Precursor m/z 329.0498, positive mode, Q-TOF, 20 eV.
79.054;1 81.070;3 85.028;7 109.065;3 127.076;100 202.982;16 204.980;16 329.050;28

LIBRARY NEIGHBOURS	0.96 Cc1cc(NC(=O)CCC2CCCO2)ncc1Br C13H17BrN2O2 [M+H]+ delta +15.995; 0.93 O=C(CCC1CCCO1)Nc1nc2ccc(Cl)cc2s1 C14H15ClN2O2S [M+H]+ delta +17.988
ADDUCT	[M+H]+
NEUTRAL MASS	328.0423
FORMULA	C13H17BrN2O3
PRECURSOR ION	C13H18BrN2O3+
FRAGMENTS	202.982 C6H8BrN2O+, 127.076 C7H11O2+, 85.028 C4H5O2+
RDBE	6
SMILES	COc1cc(NC(=O)CCC2CCCO2)ncc1Br
NAME	N-(5-bromo-4-methoxypyridin-2-yl)-3-(oxolan-2-yl)propanamide
